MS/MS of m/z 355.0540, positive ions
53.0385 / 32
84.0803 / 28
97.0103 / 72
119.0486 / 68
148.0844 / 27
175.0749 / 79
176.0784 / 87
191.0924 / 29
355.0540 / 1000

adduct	[M+Na]+
formula	C16H16N2O2S2
fragments	97.0103 C5H5S+
name	5-ETHYL-2-METHYL-4-OXO-N-[(THIOPHEN-2-YL)METHYL]-4H,5H-THIENO[3,2-C]PYRIDINE-3-CARBOXAMIDE
smiles	CCn1ccc2sc(C)c(C(=O)NCc3cccs3)c2c1=O
instrument	Orbitrap ID-X, MSn scans merged into one pseudo-MS2
collision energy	stepped or merged NCE 20/40/45/60
